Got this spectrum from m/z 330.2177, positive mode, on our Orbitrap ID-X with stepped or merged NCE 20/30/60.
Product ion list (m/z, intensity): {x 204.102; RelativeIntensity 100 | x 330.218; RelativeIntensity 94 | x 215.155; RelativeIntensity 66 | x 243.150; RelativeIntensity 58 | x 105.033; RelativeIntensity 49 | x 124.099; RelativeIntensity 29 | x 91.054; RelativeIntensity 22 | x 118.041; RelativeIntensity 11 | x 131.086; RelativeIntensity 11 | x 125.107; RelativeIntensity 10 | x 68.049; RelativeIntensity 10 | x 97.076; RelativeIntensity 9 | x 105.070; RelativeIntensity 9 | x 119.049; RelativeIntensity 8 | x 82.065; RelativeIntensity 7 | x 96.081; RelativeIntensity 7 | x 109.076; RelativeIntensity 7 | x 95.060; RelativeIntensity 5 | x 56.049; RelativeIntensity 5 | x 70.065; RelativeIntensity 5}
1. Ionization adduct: [M+H]+
2. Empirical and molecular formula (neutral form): C19H27N3O2
3. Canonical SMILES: O=C(c1ccc(CN2CCOCC2)cc1)N1CCN(C2CC2)CC1
4. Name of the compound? Bavisant
